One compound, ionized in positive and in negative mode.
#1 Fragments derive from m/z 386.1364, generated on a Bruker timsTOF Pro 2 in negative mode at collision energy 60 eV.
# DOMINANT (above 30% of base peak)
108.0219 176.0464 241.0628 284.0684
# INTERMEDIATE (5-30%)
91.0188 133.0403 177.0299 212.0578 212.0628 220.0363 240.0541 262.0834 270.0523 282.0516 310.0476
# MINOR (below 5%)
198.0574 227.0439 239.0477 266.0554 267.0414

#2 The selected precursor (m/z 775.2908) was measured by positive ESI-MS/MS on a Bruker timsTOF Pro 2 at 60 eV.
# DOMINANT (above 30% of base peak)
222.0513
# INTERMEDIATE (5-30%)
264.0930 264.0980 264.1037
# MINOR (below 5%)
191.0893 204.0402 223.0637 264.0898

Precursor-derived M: 387.1437 from 386.1364 as [M-H]-; 387.1418 from 775.2908 as [2M+H]+.
What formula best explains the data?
C19H21N3O6
Major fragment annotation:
from the [M-H]- precursor, 310.0476 C15H8N3O5-, 284.0684 C14H10N3O4-, 220.0363 C9H6N3O4-, 176.0464 C8H6N3O2-, 108.0219 C4H2N3O-
Suggested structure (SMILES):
COc1cc(C2C(C(=O)OC(C)C)=C(C)Nc3[nH]c(=O)[nH]c(=O)c32)ccc1O
